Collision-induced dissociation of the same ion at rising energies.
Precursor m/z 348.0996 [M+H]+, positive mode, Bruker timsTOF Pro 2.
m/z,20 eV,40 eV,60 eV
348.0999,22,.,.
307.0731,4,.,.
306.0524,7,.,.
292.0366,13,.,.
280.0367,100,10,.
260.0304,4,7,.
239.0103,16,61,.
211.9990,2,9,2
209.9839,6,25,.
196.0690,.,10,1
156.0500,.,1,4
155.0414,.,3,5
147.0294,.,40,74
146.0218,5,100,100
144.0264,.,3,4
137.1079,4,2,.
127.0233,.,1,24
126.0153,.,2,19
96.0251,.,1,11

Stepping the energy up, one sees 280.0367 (C9H9F3N3O2S+) lose its lead to 146.0218 (C6H3F3N+).
{"formula": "C14H16F3N3O2S", "smiles": "CC(C1CC1)N(CCC#N)S(=O)(=O)c1ccc(C(F)(F)F)nc1"}
